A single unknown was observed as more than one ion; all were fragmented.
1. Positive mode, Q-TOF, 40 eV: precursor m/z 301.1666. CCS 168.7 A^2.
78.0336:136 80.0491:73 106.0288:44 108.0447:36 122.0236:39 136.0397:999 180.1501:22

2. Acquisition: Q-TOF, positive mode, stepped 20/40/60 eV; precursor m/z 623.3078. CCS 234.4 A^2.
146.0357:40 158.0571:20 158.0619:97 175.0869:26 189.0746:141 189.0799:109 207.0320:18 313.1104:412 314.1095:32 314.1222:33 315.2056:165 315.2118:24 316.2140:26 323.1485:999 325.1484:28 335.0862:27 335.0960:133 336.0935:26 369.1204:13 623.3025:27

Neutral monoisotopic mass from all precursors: 300.1593 from 301.1666 as [M+H]+; 300.1593 from 623.3078 as [2M+Na]+.
FORMULA	C16H20N4O2
FRAGMENTS	from the [2M+Na]+ precursor, 323.1485 C16H20N4NaO2+, 158.0619 C10H8NO+
SMILES	COc1ncccc1C(=O)N1CCCC(c2cc(C)[nH]n2)C1
